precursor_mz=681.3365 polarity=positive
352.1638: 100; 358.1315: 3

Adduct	[2M+Na]+
Formula	C18H23N3O3
Precursor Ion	C36H46N6NaO6+
Fragments	352.1638 C18H23N3NaO3+
Instrument	Bruker timsTOF Pro 2
Collision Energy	20/40/60 eV combined
Ccs	252.0
